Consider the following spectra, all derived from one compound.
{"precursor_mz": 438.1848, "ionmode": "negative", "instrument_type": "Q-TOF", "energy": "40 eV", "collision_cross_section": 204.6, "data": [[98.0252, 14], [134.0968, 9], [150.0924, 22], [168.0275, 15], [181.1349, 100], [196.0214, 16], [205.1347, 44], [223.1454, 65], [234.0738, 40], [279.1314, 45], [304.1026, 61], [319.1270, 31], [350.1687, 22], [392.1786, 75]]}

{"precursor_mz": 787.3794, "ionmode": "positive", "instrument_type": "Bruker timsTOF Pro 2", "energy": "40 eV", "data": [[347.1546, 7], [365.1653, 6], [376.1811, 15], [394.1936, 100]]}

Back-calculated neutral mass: 393.1866 from 438.1848 as [M+HCOO]-, 393.1861 from 787.3794 as [2M+H]+.
Determine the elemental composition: C20H25F2N3O3. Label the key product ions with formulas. from the [M+HCOO]- precursor, 392.1786 C20H24F2N3O3-; 279.1314 C15H17F2N2O-; 223.1454 C12H19N2O2-; 205.1347 C12H17N2O-; 181.1349 C10H17N2O-. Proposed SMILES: CC(=O)NCC12CC(C(=O)NCc3cc(F)cc(F)c3)(C1)C1(CCNCC1)O2.
